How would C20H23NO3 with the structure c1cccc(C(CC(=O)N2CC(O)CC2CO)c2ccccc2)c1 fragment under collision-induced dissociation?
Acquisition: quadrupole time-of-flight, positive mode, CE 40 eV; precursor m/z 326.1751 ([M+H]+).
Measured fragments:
Ion m/z;rel. int.
82.065;0.06
100.076;0.12
118.087;0.28
152.063;0.08
165.070;0.08
166.078;0.04
167.086;1.00
